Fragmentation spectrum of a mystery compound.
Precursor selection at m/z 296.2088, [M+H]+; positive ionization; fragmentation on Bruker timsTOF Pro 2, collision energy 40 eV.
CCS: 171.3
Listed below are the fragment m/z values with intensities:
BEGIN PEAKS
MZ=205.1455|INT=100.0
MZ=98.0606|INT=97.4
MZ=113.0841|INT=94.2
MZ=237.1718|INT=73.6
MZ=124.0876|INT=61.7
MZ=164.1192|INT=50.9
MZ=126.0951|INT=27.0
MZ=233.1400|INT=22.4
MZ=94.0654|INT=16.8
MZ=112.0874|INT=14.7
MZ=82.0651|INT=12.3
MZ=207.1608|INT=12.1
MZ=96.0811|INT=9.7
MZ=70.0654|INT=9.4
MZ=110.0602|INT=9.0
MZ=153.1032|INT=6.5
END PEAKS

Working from [M+H]+: M = 296.2088 - 1.0073 = 295.2015 Da.
8 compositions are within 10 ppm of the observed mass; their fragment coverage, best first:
C14H25N5O2 +2.4 ppm, 92%
C11H26FN5O3 -1.5 ppm, 64%
C12H30N3O3P -3.2 ppm, 60%
C9H23F2N9 -9.9 ppm, 57%
The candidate C14H25N5O2 wins on explained fragment intensity; error +2.4 ppm, RDBE 5.
Here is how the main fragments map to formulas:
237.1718 C12H21N4O+, loss of C2H5NO
233.1400 C12H17N4O+, loss of C2H9NO
205.1455 C11H17N4+, loss of C3H9NO2
164.1192 C9H14N3+, loss of C5H12N2O2
124.0876 C6H10N3+, loss of C8H16N2O2
98.0606 C5H8NO+, loss of C9H18N4O
94.0654 C6H8N+, loss of C8H18N4O2
Likely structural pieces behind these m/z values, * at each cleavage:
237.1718 *C1(COC)CCCN1Cc1n[nH]c(C(C)C)n1
233.1400 *CC1(C(*)=O)CCCN1Cc1n[nH]c(C(C)C)n1
205.1455 *CC1(*)CCCN1Cc1n[nH]c(C(C)C)n1
124.0876 *Cc1n[nH]c(C(C)C)n1
Solution: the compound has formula C14H25N5O2 and SMILES C(=O)(NC)C1(COC)CCCN1Cc1n[nH]c(C(C)C)n1.
